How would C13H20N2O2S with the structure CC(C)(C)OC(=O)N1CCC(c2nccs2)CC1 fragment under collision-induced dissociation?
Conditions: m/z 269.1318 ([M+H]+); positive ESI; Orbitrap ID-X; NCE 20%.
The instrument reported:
tall (30-100%): [195.0585 [C9H11N2OS+]	213.0691 [C9H13N2O2S+]]
medium (5-30%): [169.0793 [C8H13N2S+]]
